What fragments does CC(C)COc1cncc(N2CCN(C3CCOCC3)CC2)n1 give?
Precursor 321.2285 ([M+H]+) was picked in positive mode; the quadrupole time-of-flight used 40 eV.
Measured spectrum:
67.0543 -> 137 C5H7+
128.1075 -> 256 C7H14NO+
138.0667 -> 1000 C6H8N3O+
164.0827 -> 310 C8H10N3O+
178.0858 -> 359
181.1093 -> 714 C8H13N4O+
193.1091 -> 716 C9H13N4O+
265.1662 -> 418 C13H21N4O2+
Collision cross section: 182.0
